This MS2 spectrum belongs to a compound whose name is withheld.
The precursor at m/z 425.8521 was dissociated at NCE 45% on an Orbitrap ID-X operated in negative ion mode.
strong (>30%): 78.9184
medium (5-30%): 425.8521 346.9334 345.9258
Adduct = [M-H]-
Formula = C15H8Br2ClNO2
Smiles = O=C1Nc2ccc(Cl)cc2C1=Cc1cc(Br)c(O)c(Br)c1
